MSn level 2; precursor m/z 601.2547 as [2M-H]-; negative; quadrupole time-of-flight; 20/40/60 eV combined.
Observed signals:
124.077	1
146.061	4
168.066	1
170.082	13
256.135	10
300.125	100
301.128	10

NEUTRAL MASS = 301.1314
FORMULA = C17H19NO4
RDBE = 9
GROUPS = carboxylic acid; amide; benzene ring; pyrrolidine
SMILES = O=C(C1Cc2ccccc21)N1CC2COCCC2(C(=O)O)C1
